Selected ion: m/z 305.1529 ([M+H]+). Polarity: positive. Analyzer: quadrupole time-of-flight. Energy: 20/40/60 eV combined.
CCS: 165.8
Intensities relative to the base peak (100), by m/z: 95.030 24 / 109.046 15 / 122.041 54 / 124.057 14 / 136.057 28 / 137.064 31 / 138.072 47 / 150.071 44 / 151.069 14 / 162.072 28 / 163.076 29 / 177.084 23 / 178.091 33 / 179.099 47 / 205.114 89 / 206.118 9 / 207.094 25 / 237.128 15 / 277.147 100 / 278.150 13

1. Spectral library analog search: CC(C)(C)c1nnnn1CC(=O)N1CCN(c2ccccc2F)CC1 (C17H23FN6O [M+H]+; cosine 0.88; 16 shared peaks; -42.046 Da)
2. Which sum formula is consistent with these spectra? C14H17FN6O
3. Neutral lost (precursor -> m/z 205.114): C2H4N4O
4. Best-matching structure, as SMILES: Cc1nnnn1CC(=O)N1CCN(c2ccc(F)cc2)CC1
5. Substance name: 1-[4-(4-fluorophenyl)piperazin-1-yl]-2-(5-methyl-1H-1,2,3,4-tetrazol-1-yl)ethan-1-one
